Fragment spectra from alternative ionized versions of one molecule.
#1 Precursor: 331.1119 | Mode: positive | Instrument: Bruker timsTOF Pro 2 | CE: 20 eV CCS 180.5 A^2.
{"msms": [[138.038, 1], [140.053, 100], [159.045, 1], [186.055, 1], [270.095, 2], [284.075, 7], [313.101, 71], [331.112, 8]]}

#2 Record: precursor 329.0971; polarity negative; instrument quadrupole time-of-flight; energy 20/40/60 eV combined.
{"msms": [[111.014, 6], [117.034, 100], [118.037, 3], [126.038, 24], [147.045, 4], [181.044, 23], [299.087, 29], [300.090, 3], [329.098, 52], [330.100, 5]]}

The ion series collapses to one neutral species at 330.1046 from 331.1119 as [M+H]+, 330.1044 from 329.0971 as [M-H]-.
- Suggest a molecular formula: C17H18N2O3S
- Key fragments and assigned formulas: from the [M+H]+ precursor, 313.101 C17H17N2O2S+, 284.075 C16H14NO2S+, 140.053 C7H10NS+
- 2D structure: CC(C)c1csc(CNC(=O)c2oc3ccccc3c2CO)n1
